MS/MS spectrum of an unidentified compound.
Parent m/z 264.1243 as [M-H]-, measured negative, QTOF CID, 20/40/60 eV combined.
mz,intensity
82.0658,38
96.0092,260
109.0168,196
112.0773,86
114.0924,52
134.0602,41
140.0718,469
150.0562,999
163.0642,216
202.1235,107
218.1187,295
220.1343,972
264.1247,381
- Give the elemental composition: C14H19NO4
- Best-matching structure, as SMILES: CC(C)CC(C(=O)O)N1C(=O)C2CC=CCC2C1=O
